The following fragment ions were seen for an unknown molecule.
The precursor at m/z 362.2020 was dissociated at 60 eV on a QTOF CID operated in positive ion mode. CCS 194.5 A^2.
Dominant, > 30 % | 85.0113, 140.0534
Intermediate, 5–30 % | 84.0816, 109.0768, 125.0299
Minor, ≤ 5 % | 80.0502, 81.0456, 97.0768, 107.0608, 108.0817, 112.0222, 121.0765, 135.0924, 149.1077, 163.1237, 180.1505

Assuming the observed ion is [M+H]+, M is 362.2020 - 1.0073 = 361.1947 Da.
formula_candidates=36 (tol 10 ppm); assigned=C18H27N5OS; error=+3.0 ppm; rdbe=8
Main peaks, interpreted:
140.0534 C7H10NS+, loss of C11H18N4O
125.0299 C6H7NS+, loss of C12H21N4O
109.0768 C6H9N2+, loss of C12H19N3OS
84.0816 C5H10N+, loss of C13H18N4OS; tetrahydropyridinium (piperidine type)
81.0456 C4H5N2+, loss of C14H23N3OS
Here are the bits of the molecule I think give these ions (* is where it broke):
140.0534 *C(C)c1csc(CC)n1
109.0768 *C(*)c1cnn(CC)c1
84.0816 *C1CCN(*)CC1
81.0456 *Cn1cc(*)cn1
Verdict: CCc1nc(C(C)NC(=O)N2CCC(c3cnn(CC)c3)CC2)cs1 (formula C18H27N5OS).
